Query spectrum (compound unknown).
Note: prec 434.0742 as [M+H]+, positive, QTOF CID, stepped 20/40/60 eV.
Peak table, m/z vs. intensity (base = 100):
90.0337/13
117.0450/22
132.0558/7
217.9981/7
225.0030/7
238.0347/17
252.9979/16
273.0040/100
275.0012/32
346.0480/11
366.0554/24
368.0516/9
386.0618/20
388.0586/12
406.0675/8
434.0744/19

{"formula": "C18H11ClF3N7O", "smiles": "Clc1ccc(-n2ncc(C(=O)Nc3cccc(-n4cnnn4)c3)c2C(F)(F)F)cc1"}
